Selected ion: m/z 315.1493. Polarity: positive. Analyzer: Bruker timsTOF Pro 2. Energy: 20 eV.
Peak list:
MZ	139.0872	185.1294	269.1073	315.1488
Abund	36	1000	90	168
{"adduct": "[M+H]+", "neutral_mass": "314.1413", "candidate_formulas": "C13H20ClFN6 (-0.6 ppm), C13H22N4O3S (+2.4 ppm), C12H24ClFN2O4 (+3.7 ppm), C13H19FN4O4 (+9.5 ppm); 39 CHNOPSFCl formulas within 10 ppm", "formula": "C13H22N4O3S", "smiles": "s1c(CN2CCCC(NC(=O)OCC)C2)nnc1OCC"}
